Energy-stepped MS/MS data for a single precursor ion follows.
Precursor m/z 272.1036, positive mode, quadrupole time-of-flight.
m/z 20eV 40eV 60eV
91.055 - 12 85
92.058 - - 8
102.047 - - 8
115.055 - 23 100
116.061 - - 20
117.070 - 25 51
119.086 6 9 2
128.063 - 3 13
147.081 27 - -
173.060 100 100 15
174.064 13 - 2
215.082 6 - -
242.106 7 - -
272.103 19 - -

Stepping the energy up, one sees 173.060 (C11H9O2+) lose its lead to 115.055 (C9H7+).
Question: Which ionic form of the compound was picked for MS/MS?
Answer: [M+H]+
Question: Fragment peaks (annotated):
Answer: 173.060 C11H9O2+, 147.081 C10H11O+, 128.063 C10H8+, 117.070 C9H9+, 115.055 C9H7+
Question: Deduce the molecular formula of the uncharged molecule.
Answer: C14H13N3O3
Question: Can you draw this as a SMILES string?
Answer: Cc1ccc2oc(C(=O)Nc3nonc3C)c(C)c2c1
